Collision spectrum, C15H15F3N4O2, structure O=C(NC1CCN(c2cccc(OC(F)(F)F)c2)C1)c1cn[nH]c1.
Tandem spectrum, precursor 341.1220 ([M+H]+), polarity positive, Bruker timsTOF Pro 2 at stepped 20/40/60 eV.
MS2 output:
strong (>30%): 341.1224 247.1062 230.0796 95.0247
medium (5-30%): 190.0483 188.0332
weak (<5%): 228.0636 161.0218
CCS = 177.7
